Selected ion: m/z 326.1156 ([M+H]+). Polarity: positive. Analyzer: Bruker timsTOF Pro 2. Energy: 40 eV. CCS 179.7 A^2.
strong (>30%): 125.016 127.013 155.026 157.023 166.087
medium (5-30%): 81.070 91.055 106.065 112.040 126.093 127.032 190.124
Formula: C16H20ClNO4
Groups: carboxylic acid; amide; benzene ring; aryl chloride
Smiles: Cc1cc(Cl)ccc1OCC(=O)NC1CCC(C(=O)O)CC1
